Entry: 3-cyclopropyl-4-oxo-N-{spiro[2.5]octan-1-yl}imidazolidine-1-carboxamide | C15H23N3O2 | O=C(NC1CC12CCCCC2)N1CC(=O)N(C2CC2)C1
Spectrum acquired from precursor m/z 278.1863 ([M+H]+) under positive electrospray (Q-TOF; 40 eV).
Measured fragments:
[
• 67.0553 = 4
• 70.0665 = 24
• 73.0406 = 3
• 79.0550 = 2
• 81.0705 = 12
• 107.0859 = 3
• 109.1022 = 100
• 125.0717 = 3
• 139.0875 = 3
• 153.0659 = 19
]
